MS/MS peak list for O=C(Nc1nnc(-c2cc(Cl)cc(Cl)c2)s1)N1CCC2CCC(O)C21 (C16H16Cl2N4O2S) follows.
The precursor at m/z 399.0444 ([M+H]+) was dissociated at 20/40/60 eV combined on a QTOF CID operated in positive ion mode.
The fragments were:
#Product m/z | RelativeIntensity | Annotation
81.070 | 6 | C6H9+
108.081 | 6 | C7H10N+
109.065 | 7 | C7H9O+
126.092 | 25 | C7H12NO+
136.076 | 10 | C8H10NO+
154.087 | 40 | C8H12NO2+
271.945 | 21 | C9H4Cl2N3OS+
399.045 | 100 | C16H17Cl2N4O2S+
Ion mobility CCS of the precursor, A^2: 193.4
